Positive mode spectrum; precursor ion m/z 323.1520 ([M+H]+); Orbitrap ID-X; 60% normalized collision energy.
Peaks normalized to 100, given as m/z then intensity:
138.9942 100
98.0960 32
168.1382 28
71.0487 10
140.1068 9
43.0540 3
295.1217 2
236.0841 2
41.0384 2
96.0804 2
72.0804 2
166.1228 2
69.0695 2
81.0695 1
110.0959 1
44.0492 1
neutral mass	322.1448
precursor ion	C17H24ClN2O2+
formula	C17H23ClN2O2
rdbe	7
groups	amide; tertiary amine; benzene ring; piperidine; aryl chloride
smiles	O=C(NCC1CCN(C2CCOC2)CC1)c1ccccc1Cl
